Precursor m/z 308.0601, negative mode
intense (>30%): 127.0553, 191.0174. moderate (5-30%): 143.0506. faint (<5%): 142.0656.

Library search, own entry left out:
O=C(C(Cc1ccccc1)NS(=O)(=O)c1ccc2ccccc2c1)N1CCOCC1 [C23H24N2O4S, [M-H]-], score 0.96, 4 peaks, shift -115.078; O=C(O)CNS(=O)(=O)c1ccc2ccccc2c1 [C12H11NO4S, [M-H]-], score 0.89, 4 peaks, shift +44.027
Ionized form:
[M-H]-
Formula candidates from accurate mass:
C12H9F2N5O3 (+0.1 ppm), C14H15NO5S (+0.9 ppm), C7H18ClF2N5S2 (+4.4 ppm), C11H14ClF2N3O3 (-5.8 ppm), C20H8FN3 (-9.2 ppm); 60 CHNOPSFCl formulas within 10 ppm
Candidate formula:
C14H15NO5S
Major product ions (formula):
191.0174 C10H7O2S-, 127.0553 C10H7-
RDB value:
8
Structure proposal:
CC(O)C(NS(=O)(=O)c1ccc2ccccc2c1)C(=O)O
Name:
3-hydroxy-2-(naphthalene-2-sulfonamido)butanoic acid
Instrument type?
Bruker timsTOF Pro 2
Collision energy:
40 eV
CCS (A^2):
169.6
